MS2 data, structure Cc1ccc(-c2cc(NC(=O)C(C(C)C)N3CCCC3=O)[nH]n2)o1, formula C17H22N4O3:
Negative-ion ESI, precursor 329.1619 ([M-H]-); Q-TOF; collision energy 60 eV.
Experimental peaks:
(84.045, 0.067) (90.034, 0.032) (91.029, 0.025) (94.040, 0.021) (104.037, 0.327)
(107.048, 0.028) (120.056, 1.000) (132.046, 0.060) (134.072, 0.143) (146.036, 0.523)
(160.051, 0.068) (162.066, 0.243) (188.046, 0.192)
Collision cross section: 199.3
